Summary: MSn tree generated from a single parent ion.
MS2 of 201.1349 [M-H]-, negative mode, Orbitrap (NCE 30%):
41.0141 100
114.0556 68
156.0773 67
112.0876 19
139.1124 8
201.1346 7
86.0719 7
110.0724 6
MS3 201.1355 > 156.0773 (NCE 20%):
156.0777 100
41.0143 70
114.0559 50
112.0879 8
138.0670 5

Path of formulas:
C8H17N4O2- -(C2H7N)-> C6H10N3O2-
- What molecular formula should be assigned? C8H18N4O2
- To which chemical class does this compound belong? Amino acids, peptides, and analogues
- Any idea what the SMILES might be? CN(C)C(N)=NCCCC(N)C(=O)O
- Compound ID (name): (2S)-2-amino-5-[(N,N-dimethylcarbamimidoyl)amino]pentanoic acid
- Which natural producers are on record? Vicia faba, Caenorhabditis elegans
